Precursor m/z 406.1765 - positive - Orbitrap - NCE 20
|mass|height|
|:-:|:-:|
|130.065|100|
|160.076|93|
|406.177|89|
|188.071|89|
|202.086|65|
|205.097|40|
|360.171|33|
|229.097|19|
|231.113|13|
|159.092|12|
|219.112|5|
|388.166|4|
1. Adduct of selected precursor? [M+H]+
2. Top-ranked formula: C23H23N3O4
3. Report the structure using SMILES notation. COc1ccc2c(ccn2CCC(=O)NC(Cc2c[nH]c3ccccc23)C(=O)O)c1
